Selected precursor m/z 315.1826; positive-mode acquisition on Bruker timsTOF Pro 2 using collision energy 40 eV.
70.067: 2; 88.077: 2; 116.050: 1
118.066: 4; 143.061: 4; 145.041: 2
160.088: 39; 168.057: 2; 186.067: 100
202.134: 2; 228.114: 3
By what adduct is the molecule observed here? [M+H]+
So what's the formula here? C17H22N4O2
What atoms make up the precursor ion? C17H23N4O2+
Identify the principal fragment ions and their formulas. 228.114 C13H14N3O+, 186.067 C10H8N3O+, 160.088 C9H10N3+, 143.061 C9H7N2+
Can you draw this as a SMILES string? c1(-c2cc(NC(=O)NC3(CO)CC3)n(C(C)C)n2)ccccc1
